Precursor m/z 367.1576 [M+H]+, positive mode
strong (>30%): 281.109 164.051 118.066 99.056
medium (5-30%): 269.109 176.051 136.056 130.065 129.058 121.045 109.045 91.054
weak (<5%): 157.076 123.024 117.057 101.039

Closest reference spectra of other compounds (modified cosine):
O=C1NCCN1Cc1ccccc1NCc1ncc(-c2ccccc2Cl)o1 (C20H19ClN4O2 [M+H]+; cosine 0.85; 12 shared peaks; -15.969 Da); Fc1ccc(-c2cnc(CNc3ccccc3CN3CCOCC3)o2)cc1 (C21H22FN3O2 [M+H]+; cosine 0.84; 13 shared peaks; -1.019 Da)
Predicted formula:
C20H19FN4O2
Exercise: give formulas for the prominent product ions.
281.109 C17H14FN2O+, 176.051 C10H7FNO+, 164.051 C9H7FNO+, 118.066 C8H8N+, 99.056 C4H7N2O+
Total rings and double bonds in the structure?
13
Elucidated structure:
O=C1NCCN1Cc1ccccc1NCc1ncc(-c2cccc(F)c2)o1
Instrument:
Bruker timsTOF Pro 2
Which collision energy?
stepped 20/40/60 eV
Collision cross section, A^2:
188.2
